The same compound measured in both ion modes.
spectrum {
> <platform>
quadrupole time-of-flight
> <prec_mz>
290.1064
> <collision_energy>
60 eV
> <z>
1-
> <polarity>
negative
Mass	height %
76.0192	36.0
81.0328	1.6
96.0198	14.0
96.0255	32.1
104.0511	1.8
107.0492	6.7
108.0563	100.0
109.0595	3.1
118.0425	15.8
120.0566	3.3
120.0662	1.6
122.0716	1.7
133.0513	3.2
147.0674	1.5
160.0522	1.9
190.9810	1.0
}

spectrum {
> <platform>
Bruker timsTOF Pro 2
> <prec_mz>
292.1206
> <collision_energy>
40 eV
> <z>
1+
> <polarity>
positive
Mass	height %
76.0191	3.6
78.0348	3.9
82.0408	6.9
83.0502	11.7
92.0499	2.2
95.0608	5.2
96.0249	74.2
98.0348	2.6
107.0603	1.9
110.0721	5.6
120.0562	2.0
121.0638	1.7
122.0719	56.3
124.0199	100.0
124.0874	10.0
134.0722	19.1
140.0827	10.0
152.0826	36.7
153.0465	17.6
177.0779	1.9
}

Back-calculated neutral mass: 291.1137 from 290.1064 as [M-H]-; 291.1133 from 292.1206 as [M+H]+.
Composition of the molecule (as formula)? C13H14FN5O2
Annotated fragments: from the [M+H]+ precursor, 153.0465 C7H6FN2O+, 124.0874 C6H10N3+, 124.0199 C6H3FNO+, 96.0249 C5H3FN+, 83.0502 C5H7O+
Top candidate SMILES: O=C(NCC1CCOC1c1ncn[nH]1)c1ncccc1F
